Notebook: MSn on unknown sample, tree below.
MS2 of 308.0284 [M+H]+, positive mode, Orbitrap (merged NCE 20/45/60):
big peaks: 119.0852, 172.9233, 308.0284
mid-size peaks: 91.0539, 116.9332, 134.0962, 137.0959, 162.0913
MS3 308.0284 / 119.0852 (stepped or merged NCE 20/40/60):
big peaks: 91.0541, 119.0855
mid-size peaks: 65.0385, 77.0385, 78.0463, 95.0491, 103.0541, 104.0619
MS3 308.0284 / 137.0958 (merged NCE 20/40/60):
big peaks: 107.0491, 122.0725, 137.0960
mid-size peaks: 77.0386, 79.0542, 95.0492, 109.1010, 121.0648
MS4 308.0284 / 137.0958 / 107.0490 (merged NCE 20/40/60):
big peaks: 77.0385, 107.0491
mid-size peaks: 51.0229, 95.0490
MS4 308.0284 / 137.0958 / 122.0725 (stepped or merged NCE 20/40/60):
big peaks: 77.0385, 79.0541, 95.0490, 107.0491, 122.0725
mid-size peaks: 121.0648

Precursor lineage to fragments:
C14H15BrNO2+, minus C5H4BrNO2 gives C9H11+
{"formula": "C14H14BrNO2", "smiles": "Cc1cc(C)c(NC(=O)c2ccc(Br)o2)c(C)c1", "name": "5-bromo-N-mesityl-2-furamide"}
